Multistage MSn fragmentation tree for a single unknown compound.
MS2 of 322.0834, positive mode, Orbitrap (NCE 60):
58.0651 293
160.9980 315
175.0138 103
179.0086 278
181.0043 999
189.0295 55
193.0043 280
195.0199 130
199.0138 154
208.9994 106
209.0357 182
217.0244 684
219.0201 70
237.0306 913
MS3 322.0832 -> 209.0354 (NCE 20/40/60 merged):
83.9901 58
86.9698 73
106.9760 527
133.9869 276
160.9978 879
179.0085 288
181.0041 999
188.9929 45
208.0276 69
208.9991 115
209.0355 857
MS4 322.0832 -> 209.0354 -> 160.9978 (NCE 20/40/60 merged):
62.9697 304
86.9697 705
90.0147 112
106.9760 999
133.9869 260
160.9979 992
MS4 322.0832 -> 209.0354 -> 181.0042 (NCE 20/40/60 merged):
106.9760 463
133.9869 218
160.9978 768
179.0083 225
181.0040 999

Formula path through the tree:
C12H15F3N3O2S+ -(C5H7NO2)-> C7H8F3N2S+ -(C2H5F)-> C5H3F2N2S+
C12H15F3N3O2S+ -(C5H7NO2)-> C7H8F3N2S+ -(C2H4)-> C5H4F3N2S+
The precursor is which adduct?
[M+H]+
Which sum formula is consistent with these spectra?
C12H14F3N3O2S
Canonical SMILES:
O=C(NC1CC1)C1CN(c2nc(C(F)(F)F)cs2)CCO1
